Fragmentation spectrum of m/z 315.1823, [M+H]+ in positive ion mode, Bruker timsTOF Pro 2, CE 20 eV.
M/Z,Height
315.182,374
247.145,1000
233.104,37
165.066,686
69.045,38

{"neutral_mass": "314.1743", "candidate_formulas": "C10H22N10S (+0.2 ppm), C17H22N4O2 (+2.4 ppm), C9H27ClN8S (-5.6 ppm), C14H23F5N2 (-9.9 ppm); 28 CHNOPSFCl formulas within 10 ppm", "formula": "C17H22N4O2", "precursor_ion": "C17H23N4O2+", "groups": "amide; pyridine; imidazole", "smiles": "O=C(NCCn1ccnc1)c1ccnc(OC2CCCCC2)c1"}
